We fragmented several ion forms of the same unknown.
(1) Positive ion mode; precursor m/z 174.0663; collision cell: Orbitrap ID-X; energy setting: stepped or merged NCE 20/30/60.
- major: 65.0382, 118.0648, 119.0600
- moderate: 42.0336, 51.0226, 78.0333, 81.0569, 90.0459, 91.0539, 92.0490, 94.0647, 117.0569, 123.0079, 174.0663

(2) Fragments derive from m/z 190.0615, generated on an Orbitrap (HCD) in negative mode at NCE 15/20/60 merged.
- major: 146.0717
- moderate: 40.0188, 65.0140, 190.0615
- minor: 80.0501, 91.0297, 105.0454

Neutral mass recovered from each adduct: 191.0696 from 174.0663 as [M+H-H2O]+; 191.0688 from 190.0615 as [M-H]-.
Question: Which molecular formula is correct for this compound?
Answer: C9H9N3O2
Question: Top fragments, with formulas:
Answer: from the [M+H-H2O]+ precursor, 81.0569 C5H7N+, 78.0333 C5H4N+, 65.0382 C5H5+, 51.0226 C4H3+
Question: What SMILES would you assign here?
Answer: n1(C)ccc(-c2cc(C(=O)O)[nH]n2)c1
